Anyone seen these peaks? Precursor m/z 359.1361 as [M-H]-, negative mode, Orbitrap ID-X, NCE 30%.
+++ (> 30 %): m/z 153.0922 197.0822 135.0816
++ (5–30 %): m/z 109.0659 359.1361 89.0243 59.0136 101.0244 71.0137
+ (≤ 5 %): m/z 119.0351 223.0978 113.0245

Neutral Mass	360.1420
Fragments	197.0822 C10H13O4-; 153.0922 C9H13O2-; 135.0816 C9H11O-; 109.0659 C7H9O-; 101.0244 C4H5O3-; 89.0243 C3H5O3-; 71.0137 C3H3O2-; 59.0136 C2H3O2-
Formula	C16H24O9
Rdbe	5
Smiles	OCC1OC(OC2OC=C(C(=O)O)C3CCC(C)C23)C(O)C(O)C1O
Name	8-Epideoxyloganic acid
Reported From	Argylia radiata, Nepeta cataria, Pedicularis verticillata and others
